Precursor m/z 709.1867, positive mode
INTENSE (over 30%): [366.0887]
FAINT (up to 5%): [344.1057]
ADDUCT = [2M+Na]+
FORMULA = C17H17N3O3S
INSTRUMENT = Bruker timsTOF Pro 2
COLLISION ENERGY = 40 eV
CCS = 256.0
